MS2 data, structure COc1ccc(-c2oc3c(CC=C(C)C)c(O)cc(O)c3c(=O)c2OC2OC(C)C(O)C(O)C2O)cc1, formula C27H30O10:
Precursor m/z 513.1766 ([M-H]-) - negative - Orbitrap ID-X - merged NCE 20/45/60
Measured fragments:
217.050 11
308.031 10 C17H8O6-
311.055 8 C17H11O6-
323.054 8 C18H11O6-
323.091 30 C19H15O5-
351.086 47 C20H15O6-
366.110 30 C21H18O6-
513.175 100 C27H29O10-
